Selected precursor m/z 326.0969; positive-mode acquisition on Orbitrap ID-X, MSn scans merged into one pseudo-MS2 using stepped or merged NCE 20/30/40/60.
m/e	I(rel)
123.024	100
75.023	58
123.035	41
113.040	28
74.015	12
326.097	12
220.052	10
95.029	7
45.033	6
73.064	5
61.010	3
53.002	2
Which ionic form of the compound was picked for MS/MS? [M+H]+
Formulas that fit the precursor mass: C14H16FN3O3S (-0.1 ppm), C15H9F2N7 (+2.7 ppm), C7H19ClF2N5O3P (+4.3 ppm); 33 CHNOPSFCl formulas within 5 ppm
Formula: C14H16FN3O3S
Which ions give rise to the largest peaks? 220.052 C10H7FN3O2+; 123.024 C7H4FO+; 95.029 C6H4F+; 75.023 C6H3+; 45.033 C2H5O+
Which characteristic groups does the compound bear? amide; thioether; benzene ring; aryl fluoride
Which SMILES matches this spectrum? CCOCCSc1nnc(CNC(=O)c2ccc(F)cc2)o1
